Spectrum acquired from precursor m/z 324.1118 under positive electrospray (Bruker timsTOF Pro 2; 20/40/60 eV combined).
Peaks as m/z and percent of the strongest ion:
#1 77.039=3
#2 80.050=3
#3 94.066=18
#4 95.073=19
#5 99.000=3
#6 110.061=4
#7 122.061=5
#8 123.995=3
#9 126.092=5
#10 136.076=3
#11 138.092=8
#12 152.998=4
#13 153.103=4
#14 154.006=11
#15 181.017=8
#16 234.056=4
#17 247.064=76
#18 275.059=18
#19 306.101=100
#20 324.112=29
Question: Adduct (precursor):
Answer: [M+H]+
Question: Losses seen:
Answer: H2O (water) to 306.101
Question: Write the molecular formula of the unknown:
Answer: C15H18ClN3O3
Question: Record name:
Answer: 2-[1-(5-chloro-1,2-benzoxazol-3-yl)-3-hydroxypiperidin-3-yl]-N-methylacetamide
Question: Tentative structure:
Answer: CNC(=O)CC1(O)CCCN(c2noc3ccc(Cl)cc23)C1
